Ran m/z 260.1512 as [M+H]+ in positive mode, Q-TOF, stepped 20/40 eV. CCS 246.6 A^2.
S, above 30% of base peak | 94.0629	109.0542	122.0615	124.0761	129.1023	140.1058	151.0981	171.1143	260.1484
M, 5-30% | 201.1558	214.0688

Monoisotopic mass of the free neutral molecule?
259.1433
Ion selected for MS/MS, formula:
C13H18N5O+
Formula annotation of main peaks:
151.0981 C7H11N4+, 124.0761 C7H10NO+, 94.0629 C6H8N+
Calculated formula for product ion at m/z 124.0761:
C7H10NO+
Identify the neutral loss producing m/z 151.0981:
C6H7NO
Formula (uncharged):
C13H17N5O
Rings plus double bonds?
8
Substructure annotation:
tertiary amine, pyrrolidine
Predicted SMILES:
C(c1cnc(C2CC2)o1)N1CCC(c2nnc[nH]2)C1
